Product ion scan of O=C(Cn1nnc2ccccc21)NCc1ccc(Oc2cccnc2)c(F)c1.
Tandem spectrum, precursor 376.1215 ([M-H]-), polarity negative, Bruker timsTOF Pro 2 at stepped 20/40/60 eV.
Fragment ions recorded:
# Large
118.041 [C6H4N3-] 243.058 [C13H8FN2O2-] 376.121 [C20H15FN5O2-]
# Medium
77.040 [C6H5-] 188.052 [C11H7FNO-] 215.062 [C12H8FN2O-]
# Small
94.030 [C5H4NO-] 104.051 [C7H6N-] 132.056 [C7H6N3-] 136.019 165.023
CCS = 194.7
